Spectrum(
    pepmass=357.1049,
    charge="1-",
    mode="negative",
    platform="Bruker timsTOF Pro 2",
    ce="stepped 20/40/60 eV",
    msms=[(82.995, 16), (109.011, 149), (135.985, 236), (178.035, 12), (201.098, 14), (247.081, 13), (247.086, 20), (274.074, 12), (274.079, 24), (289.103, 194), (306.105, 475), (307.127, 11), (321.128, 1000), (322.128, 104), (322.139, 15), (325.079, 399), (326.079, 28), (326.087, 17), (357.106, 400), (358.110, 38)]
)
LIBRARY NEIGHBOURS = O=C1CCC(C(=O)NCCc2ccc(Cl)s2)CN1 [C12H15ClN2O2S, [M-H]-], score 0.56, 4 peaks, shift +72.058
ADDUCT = [M-H]-
FORMULA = C16H23ClN2O3S
FRAGMENTS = 325.079 C15H18ClN2O2S-; 321.128 C16H21N2O3S-; 306.105 C15H18N2O3S-
SMILES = COCCC(=O)N1CCC(NC(=O)C(C)c2ccc(Cl)s2)CC1
NAME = 2-(5-chlorothiophen-2-yl)-N-[1-(3-methoxypropanoyl)piperidin-4-yl]propanamide
